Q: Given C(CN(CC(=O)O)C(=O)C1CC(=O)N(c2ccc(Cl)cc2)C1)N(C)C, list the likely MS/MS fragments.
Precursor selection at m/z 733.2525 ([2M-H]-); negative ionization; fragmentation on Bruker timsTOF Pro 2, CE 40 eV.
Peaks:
dominant, > 30 %: [366.1223 [C17H21ClN3O4-]]
intermediate, 5–30 %: [183.1138 [C9H15N2O2-] 192.0217 [C10H7ClNO-] 322.1330 [C16H21ClN3O2-]]
minor, ≤ 5 %: [145.0976 [C6H13N2O2-]]
CCS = 263.4
